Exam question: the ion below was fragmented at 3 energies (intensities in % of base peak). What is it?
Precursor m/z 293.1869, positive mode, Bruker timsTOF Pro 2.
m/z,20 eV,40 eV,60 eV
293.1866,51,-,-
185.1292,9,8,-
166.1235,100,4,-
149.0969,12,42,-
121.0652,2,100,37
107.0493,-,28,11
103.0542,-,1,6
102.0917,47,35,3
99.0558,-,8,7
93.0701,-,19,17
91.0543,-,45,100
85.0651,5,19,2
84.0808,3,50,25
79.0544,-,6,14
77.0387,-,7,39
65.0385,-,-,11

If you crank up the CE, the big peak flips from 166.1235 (C10H16NO+) to 91.0543 (C7H7+).
Question: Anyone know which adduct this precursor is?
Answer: [M+H]+
Question: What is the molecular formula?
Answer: C16H24N2O3
Question: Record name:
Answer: 3-(2-methyloxolan-3-yl)-1-[1-(4-methylphenoxy)propan-2-yl]urea
Question: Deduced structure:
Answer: Cc1ccc(OCC(C)NC(=O)NC2CCOC2C)cc1
